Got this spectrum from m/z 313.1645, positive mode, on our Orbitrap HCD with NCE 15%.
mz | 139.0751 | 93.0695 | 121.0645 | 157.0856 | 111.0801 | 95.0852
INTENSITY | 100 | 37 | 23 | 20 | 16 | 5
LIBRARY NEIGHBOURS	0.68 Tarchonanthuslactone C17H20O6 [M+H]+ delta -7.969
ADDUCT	[M+H]+
CANDIDATE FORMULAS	C16H24O6 (-0.2 ppm), C9H24N6O4S (-2.4 ppm), C11H25ClN4O4 (+2.5 ppm), C15H19F3N4 (+3.3 ppm), C13H16N10 (+4.1 ppm); 18 CHNOPSFCl formulas within 5 ppm
FORMULA	C16H24O6
CLASS	Phenylpropanoids and polyketides / Macrolides and analogues
SMILES	CC1CCC(O)C=CC(=O)OC(C)CCC(O)C=CC(=O)O1
NAME	Pyrenophorol
MAIN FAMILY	Pleosporaceae
